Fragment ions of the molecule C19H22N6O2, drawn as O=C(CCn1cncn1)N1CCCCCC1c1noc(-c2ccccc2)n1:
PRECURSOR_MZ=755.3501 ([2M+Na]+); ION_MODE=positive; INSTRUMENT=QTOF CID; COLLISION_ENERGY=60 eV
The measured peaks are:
m/z|rel_int|ion
124.0507|0.25|C5H6N3O+
243.1221|0.11|C11H16N4NaO+
389.1696|1.00|C19H22N6NaO2+
